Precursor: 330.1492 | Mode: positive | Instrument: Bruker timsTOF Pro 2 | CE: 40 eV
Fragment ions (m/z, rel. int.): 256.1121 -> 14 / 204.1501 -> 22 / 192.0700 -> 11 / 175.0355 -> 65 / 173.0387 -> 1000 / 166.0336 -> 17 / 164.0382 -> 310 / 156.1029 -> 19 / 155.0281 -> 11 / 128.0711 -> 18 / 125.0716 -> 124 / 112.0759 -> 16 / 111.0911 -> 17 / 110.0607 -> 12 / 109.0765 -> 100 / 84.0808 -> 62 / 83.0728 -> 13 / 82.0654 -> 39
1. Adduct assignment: [M+H]+
2. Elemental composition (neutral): C14H23N3O4S
3. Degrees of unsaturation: 5
4. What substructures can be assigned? ester; sulfonamide; piperidine; pyrazole
5. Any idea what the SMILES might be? CCOC(=O)C1CCCN(S(=O)(=O)c2c(C)nn(C)c2C)C1
